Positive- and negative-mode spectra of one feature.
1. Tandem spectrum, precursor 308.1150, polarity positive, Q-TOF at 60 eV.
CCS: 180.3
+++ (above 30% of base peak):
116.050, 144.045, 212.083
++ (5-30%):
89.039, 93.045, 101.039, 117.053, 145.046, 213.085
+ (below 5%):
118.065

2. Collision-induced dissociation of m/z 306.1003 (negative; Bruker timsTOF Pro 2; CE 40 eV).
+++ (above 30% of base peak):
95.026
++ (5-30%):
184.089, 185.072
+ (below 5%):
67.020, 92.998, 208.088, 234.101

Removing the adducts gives 307.1077 from 308.1150 as [M+H]+; 307.1076 from 306.1003 as [M-H]-.
What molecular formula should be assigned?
C16H13N5O2
What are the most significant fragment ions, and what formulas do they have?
from the [M+H]+ precursor, 212.083 C12H10N3O+, 93.045 C5H5N2+
Top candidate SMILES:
Cc1nccc(-c2cccc(NC(=O)c3ccc(=O)[nH]n3)c2)n1
